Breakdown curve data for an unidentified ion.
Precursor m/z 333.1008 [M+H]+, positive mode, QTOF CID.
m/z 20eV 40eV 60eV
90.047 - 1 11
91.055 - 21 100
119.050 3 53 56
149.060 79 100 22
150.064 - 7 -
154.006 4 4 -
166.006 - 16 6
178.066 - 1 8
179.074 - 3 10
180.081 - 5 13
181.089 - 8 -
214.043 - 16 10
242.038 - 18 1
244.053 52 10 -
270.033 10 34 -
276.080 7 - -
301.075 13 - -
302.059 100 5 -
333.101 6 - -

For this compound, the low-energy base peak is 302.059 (C16H13ClNO3+) and the high-energy base peak is 91.055 (C7H7+).
Fragments: 302.059 C16H13ClNO3+; 301.075 C16H14ClN2O2+; 270.033 C15H9ClNO2+; 244.053 C14H11ClNO+; 242.038 C14H9ClNO+; 214.043 C13H9ClN+; 180.081 C13H10N+; 179.074 C13H9N+
Formula: C17H17ClN2O3
Smiles: c1(NCc2cccc(C(=O)OC)c2)ccc(Cl)cc1C(=O)NC
